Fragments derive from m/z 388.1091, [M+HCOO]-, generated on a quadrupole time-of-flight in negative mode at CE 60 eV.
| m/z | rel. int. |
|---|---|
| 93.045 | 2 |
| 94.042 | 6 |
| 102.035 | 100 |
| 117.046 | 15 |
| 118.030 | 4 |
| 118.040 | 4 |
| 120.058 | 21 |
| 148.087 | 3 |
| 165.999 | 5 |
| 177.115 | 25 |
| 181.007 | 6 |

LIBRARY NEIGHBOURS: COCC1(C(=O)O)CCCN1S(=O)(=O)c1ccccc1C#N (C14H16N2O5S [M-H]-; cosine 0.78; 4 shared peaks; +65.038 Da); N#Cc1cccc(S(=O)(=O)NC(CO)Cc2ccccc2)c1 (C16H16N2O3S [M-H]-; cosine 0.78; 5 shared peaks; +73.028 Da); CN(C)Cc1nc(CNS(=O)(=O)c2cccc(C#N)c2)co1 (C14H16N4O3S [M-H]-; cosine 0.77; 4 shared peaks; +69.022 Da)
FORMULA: C16H17N5O2S
FRAGMENTS: 181.007 C7H5N2O2S-, 177.115 C9H13N4-, 120.058 C6H6N3-, 117.046 C7H5N2-, 102.035 C7H4N-
SMILES: N#Cc1ccccc1S(=O)(=O)N1CCC(Nc2cccnn2)CC1
